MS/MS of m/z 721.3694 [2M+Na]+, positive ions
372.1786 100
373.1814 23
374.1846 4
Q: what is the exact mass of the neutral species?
349.1889
Empirical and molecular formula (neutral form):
C19H27NO5
Best-matching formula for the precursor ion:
C38H54N2NaO10+
Which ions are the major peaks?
372.1786 C19H27NNaO5+
Instrument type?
Bruker timsTOF Pro 2
CE:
60 eV
Collision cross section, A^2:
270.6
